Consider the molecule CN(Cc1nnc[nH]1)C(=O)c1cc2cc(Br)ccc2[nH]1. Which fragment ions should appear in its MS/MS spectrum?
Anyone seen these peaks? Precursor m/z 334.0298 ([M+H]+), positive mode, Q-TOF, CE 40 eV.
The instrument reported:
   mass/charge     norm. int.
        70.040             52
        82.040             27
       113.082            100
       114.081              2
       139.063              4
       143.037              3
       166.949             11
       193.961             24
       221.955             74
CCS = 171.1
